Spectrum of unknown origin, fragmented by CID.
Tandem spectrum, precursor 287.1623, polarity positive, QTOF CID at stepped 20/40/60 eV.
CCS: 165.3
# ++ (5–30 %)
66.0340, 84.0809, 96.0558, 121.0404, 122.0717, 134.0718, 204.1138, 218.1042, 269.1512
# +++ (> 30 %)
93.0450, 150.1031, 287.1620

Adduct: [M+H]+
Precursor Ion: C14H19N6O+
Formula: C14H18N6O
Rdbe: 9
Smiles: Cc1nc(C2CCCCN2C(=O)c2nccnc2C)n[nH]1
